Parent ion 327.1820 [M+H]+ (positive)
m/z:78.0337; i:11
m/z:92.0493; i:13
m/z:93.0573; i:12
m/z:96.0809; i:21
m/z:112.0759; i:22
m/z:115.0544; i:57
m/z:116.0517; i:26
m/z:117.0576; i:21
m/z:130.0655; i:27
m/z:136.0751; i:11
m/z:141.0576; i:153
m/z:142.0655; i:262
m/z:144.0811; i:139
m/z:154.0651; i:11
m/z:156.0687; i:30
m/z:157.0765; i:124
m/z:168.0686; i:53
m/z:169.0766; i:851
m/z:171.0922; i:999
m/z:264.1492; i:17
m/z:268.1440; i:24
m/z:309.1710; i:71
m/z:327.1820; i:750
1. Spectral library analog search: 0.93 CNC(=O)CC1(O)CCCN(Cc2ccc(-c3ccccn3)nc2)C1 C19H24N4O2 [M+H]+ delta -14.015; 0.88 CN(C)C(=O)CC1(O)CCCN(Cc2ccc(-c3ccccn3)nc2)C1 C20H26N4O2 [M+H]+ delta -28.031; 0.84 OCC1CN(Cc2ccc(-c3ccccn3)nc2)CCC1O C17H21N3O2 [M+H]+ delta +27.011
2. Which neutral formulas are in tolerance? C18H22N4O2 (+1.4 ppm), C15H23FN4O3 (-2.1 ppm), C16H27N2O3P (-3.7 ppm), C11H27N4O5P (+8.6 ppm); 34 CHNOPSFCl formulas within 10 ppm
3. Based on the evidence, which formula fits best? C18H22N4O2
4. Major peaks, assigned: 309.1710 C18H21N4O+, 171.0922 C11H11N2+, 169.0766 C11H9N2+, 168.0686 C11H8N2+, 157.0765 C10H9N2+, 144.0811 C10H10N+, 142.0655 C10H8N+, 141.0576 C10H7N+
5. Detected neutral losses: H2O (water) to 309.1710
6. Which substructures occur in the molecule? amide; alcohol; tertiary amine; pyridine; piperidine
7. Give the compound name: 2-[1-({[2,2'-bipyridin]-5-yl}methyl)-3-hydroxypiperidin-3-yl]acetamide
8. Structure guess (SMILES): NC(=O)CC1(O)CCCN(Cc2ccc(-c3ccccn3)nc2)C1
9. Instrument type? Bruker timsTOF Pro 2
10. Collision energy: stepped 20/40/60 eV
11. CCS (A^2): 174.4
